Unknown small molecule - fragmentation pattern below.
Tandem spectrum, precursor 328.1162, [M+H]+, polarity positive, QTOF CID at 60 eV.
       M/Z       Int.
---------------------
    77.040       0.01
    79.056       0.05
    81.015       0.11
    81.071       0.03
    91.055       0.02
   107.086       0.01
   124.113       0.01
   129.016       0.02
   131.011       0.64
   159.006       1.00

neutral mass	327.1082
precursor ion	C16H17F3NO3+
fragments	159.006 C7H2F3O+, 131.011 C6H2F3+
formula	C16H16F3NO3
rdbe	8
groups	carboxylic acid; amide; benzene ring; pyrrolidine; aryl fluoride
smiles	O=C(O)C1CC2CCCCC2N1C(=O)c1ccc(F)c(F)c1F
